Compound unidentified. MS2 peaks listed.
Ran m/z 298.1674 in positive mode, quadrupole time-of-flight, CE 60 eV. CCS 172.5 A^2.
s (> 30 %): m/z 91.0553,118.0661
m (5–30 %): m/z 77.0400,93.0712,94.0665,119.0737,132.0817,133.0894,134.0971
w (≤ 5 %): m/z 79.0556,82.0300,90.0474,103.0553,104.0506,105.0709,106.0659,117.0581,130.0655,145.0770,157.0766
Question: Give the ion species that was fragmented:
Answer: [M+H]+
Question: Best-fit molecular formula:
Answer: C16H19N5O
Question: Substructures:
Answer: aniline nitrogen; benzene ring; pyrimidine
Question: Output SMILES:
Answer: Cc1noc2ncnc(N(C)Cc3cccc(N(C)C)c3)c12
Question: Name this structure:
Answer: N-{[3-(dimethylamino)phenyl]methyl}-N,3-dimethyl-[1,2]oxazolo[5,4-d]pyrimidin-4-amine
